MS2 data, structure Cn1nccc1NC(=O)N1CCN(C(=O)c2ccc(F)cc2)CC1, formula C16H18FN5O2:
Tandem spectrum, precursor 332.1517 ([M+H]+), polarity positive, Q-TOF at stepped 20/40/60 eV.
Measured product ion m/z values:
m/z           abundance (%)
332.152       5
209.109       39
124.051       100
123.025       42
96.056        5
95.030        13
